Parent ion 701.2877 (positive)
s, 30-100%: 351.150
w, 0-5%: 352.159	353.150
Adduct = [2M+H]+
Formula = C16H22N4O3S
Instrument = Bruker timsTOF Pro 2
Collision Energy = 20 eV
Ccs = 259.2
